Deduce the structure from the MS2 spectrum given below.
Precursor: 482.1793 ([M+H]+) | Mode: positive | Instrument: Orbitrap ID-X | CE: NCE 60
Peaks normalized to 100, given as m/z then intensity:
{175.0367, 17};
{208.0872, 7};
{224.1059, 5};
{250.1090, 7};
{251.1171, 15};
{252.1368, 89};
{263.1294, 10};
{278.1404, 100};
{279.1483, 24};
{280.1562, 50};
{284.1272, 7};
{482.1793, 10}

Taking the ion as [M+H]+, the neutral mass is 482.1793 - 1.0073 = 481.1720 Da.
Searched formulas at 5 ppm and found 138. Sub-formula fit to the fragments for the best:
C19H24FN7O7 -0.2 ppm, 100%
C23H27N7OS2 +0.4 ppm, 100%
C20H23ClF3N9 +0.7 ppm, 100%
C21H27F4NO7 -0.7 ppm, 100%
C25H22F3N5O2 -1.1 ppm, 100%
Fragment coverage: C25H22F3N5O2 equals C19H24FN7O7. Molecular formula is C25H22F3N5O2 (-1.1 ppm, RDBE 16).
Annotated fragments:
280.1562 C16H18N5+, loss of C9H5F3O2
278.1404 C16H16N5+, loss of C9H7F3O2
263.1294 C16H15N4+, loss of C9H8F3NO2
250.1090 C14H12N5+, loss of C11H11F3O2
224.1059 C15H14NO+, loss of C10H9F3N4O
175.0367 C8H6F3O+, loss of C17H17N5O
Here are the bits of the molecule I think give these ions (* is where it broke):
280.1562 *N1CCc2cc(-c3cn(CC)c4ncnc(N)c34)ccc21
278.1404 *N1CCc2cc(-c3cn(CC)c4ncnc(N)c34)ccc21
250.1090 *N1CCc2cc(-c3cn(*)c4ncnc(N)c34)ccc21
175.0367 *Cc1cccc(OC(F)(F)F)c1
We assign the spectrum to RIPK1-IN-7, formula C25H22F3N5O2, SMILES c12c(-c3ccc4c(c3)CCN4C(=O)Cc3cccc(OC(F)(F)F)c3)cn(CC)c1ncnc2N.
